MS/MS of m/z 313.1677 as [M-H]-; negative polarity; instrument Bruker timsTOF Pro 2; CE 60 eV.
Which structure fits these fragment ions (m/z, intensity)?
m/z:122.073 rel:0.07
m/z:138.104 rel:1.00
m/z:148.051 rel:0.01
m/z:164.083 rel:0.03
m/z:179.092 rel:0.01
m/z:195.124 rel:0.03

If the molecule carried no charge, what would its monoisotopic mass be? 314.1743. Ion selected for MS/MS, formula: C17H21N4O2-. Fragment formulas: 138.104 C7H12N3-; 122.073 C6H8N3-. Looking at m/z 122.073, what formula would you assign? C6H8N3-. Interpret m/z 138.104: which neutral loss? C10H9NO2. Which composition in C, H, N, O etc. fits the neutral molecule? C17H22N4O2. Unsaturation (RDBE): 9. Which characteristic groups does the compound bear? amide, benzene ring, pyrazole. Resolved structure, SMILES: CC(C)(C)c1cc(NC(=O)CNC(=O)Cc2ccccc2)[nH]n1. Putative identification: N-{[(3-tert-butyl-1H-pyrazol-5-yl)carbamoyl]methyl}-2-phenylacetamide.
